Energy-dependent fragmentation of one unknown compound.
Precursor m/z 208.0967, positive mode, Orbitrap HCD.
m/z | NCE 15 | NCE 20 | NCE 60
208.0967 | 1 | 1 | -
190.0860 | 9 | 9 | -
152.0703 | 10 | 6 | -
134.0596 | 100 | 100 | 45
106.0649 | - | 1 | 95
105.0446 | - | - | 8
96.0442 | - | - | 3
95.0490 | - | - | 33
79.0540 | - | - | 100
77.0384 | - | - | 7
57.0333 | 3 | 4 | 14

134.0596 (C8H8NO+) rules the low-energy spectrum, and 79.0540 (C6H7+) rules the high-energy one.
Ion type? [M+H]+
Assign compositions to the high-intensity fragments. 134.0596 C8H8NO+; 106.0649 C7H8N+; 95.0490 C6H7O+; 79.0540 C6H7+; 57.0333 C3H5O+
What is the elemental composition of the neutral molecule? C11H13NO3
Can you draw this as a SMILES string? CCC(=O)Nc1c(C)cccc1C(=O)O
